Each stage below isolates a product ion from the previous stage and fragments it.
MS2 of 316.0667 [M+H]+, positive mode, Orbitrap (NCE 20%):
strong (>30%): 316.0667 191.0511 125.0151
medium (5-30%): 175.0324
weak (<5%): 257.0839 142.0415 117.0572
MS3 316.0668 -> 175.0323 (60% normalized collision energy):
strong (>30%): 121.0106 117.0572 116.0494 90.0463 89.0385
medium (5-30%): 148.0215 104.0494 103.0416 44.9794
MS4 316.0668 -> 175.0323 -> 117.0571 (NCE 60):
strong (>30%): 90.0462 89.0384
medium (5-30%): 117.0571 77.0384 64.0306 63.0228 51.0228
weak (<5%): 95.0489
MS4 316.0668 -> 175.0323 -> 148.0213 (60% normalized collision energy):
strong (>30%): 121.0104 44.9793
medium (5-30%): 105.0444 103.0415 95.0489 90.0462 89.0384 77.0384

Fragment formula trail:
C16H15ClN3S+ -(C7H8ClN)-> C9H7N2S+ -(CHN)-> C8H6NS+
Which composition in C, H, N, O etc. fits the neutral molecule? C16H14ClN3S. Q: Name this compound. 2-[(2-chlorobenzyl)sulfanyl]-4-phenyl-1H-imidazol-1-amine. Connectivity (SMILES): Nn1cc(-c2ccccc2)nc1SCc1ccccc1Cl.
